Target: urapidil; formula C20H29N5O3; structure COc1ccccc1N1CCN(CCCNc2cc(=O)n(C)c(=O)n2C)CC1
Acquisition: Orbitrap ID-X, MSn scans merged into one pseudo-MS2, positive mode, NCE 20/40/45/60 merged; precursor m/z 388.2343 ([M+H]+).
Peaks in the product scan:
69.0446,22 "C3H5N2+" / 82.0650,26 "C5H8N+" / 175.0865,73 "C10H11N2O+" /
190.1098,100 / 196.1078,87 "C9H14N3O2+" / 205.1333,37 "C12H17N2O+" /
233.1646,67 "C14H21N2O+" / 388.2339,45 "C20H30N5O3+"
